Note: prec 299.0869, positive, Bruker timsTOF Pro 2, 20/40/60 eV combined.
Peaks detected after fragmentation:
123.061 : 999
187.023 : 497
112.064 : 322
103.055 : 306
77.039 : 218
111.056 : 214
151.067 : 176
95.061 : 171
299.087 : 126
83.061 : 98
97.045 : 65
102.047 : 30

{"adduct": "[M+H]+", "neutral_mass": "298.0787", "precursor_ion": "C13H16FN2O3S+", "fragments": "187.023 C8H8FO2S+, 123.061 C8H8F+, 112.064 C5H8N2O+", "formula": "C13H15FN2O3S", "rdbe": "7", "groups": "sulfonamide; benzene ring; aryl fluoride", "smiles": "Cc1cc(S(=O)(=O)NCCc2cnoc2)cc(C)c1F"}
